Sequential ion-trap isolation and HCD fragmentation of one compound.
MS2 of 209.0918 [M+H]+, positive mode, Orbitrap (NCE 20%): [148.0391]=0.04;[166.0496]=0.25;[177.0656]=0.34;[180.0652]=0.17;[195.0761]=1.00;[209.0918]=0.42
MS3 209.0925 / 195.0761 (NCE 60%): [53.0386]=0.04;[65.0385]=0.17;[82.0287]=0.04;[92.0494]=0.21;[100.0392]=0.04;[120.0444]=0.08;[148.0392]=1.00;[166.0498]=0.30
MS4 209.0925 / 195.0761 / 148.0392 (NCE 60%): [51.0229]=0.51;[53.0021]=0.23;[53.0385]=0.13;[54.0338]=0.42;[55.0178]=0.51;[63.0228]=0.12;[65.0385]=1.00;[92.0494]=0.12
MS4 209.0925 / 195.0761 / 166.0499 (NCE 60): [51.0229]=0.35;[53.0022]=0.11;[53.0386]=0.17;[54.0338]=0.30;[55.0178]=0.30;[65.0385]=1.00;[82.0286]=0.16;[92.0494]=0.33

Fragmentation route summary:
C10H13N2O3+, minus CH2 gives C9H11N2O3+, minus CH5NO gives C8H6NO2+
C10H13N2O3+, minus CH2 gives C9H11N2O3+, minus CH3N gives C8H8NO3+
1. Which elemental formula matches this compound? C10H12N2O3
2. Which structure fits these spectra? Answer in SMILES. COC(=O)c1c[nH]c2c(c1=O)CNCC2
